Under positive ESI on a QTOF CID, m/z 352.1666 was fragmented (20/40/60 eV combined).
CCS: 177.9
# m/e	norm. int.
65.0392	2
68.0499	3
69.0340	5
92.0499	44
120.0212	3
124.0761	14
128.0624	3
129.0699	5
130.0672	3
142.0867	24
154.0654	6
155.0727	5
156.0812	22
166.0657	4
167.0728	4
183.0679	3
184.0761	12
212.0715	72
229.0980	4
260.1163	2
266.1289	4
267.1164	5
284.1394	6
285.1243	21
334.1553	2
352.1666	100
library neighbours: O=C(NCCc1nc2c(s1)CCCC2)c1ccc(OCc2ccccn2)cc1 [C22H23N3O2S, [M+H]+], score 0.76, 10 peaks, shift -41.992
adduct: [M+H]+
candidate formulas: C20H21N3O3 (+2.9 ppm), C14H22N7O2P (+5.9 ppm), C15H27F2N3S2 (-6.0 ppm), C25H21NO (-8.5 ppm); 52 CHNOPSFCl formulas within 10 ppm
formula: C20H21N3O3
fragments: 212.0715 C13H10NO2+; 156.0812 C11H10N+; 92.0499 C6H6N+
groups: amide; benzene ring; pyridine
smiles: O=C(NC1CN(C(=O)c2cccc(OCc3cccnc3)c2)C1)C1CC1
name: N-(1-{3-[(pyridin-3-yl)methoxy]benzoyl}azetidin-3-yl)cyclopropanecarboxamide
